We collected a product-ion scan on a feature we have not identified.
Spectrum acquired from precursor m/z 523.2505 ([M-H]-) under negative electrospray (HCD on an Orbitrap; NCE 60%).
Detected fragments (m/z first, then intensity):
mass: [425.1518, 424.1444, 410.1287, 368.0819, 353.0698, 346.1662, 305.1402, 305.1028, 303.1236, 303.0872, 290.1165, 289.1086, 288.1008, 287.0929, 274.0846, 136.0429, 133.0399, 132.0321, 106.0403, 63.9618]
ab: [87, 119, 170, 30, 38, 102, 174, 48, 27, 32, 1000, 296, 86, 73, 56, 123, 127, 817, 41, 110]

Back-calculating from [M-H]-, 523.2505 + 1.0073 yields a neutral mass of 524.2578 Da.
5 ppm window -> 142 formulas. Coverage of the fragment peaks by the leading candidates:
C22H39F3N6OS2 -0.2 ppm, 83%
C27H34ClFN8 -0.2 ppm, 85%
C24H37FN6O4S -0.6 ppm, 85%
C25H30F2N10O +1.1 ppm, 81%
C27H36N6O3S +1.6 ppm, 94%
Assigning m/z 63.9618 as O2S- works for C27H36N6O3S; the same peak has no subformula in C27H34ClFN8.
Final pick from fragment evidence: C27H36N6O3S, at +1.6 ppm, RDBE 13.
Working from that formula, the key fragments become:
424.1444 C21H22N5O3S-, loss of C6H13N
410.1287 C20H20N5O3S-, loss of C7H15N
368.0819 C17H14N5O3S-, loss of C10H21N
353.0698 C17H13N4O3S-, loss of C10H22N2
346.1662 C20H20N5O-, loss of C7H15NO2S
63.9618 O2S-, loss of C27H35N6O
The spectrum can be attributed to Fedratinib, C27H36N6O3S, CC(C)(C)NS(=O)(=O)c1cccc(Nc2nc(Nc3ccc(OCCN4CCCC4)cc3)ncc2C)c1.
